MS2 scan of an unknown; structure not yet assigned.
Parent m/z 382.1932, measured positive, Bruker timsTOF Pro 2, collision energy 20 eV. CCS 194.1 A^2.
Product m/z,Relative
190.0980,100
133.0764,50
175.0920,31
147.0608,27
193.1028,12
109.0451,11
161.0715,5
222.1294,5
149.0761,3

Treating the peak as [M+H]+ leaves a neutral of 382.1932 - 1.0073 = 381.1859 Da.
63 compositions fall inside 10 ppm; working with C22H24FN3O2 (+1.8 ppm; RDBE 12).
Given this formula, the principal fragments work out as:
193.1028 C12H14FO+, loss of C10H11N3O
190.0980 C10H12N3O+, loss of C12H13FO
175.0920 C12H12F+, loss of C10H13N3O2
147.0608 C10H8F+, loss of C12H17N3O2
133.0764 C8H9N2+, loss of C14H16FNO2
Bond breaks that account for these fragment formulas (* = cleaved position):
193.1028 *C1(Cc2ccc(F)cc2)CCOCC1
190.0980 *NCc1nc(-c2ccc(C)cc2)no1
Assigned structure Cc1ccc(-c2noc(CNC3(Cc4ccc(F)cc4)CCOCC3)n2)cc1; molecular formula C22H24FN3O2.
